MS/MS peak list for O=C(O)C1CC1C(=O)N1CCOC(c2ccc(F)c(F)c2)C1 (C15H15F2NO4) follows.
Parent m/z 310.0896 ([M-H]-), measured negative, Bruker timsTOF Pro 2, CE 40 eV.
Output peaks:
# S [> 30 %]
85.0285 [C4H5O2-] / 113.0204 [C6H3F2-] / 155.0313 [C8H5F2O-]
# M [5–30 %]
126.0554 [C6H8NO2-] / 127.0365 [C7H5F2-] / 129.0186 / 137.0205 [C8H3F2-] / 141.0152 [C7H3F2O-] / 158.0613 [C10H8NO-] / 168.0623 [C9H8F2N-]
# W [≤ 5 %]
93.0138 [C6H2F-]
Ion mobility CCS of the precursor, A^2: 177.9
